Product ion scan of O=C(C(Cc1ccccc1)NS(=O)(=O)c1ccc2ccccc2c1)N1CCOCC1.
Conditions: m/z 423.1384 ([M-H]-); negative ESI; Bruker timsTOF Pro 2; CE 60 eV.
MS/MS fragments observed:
MZ;rel. int.;label
127.0556;100;C10H7-
191.0177;36;C10H7O2S-
143.0503;18;C10H7O-
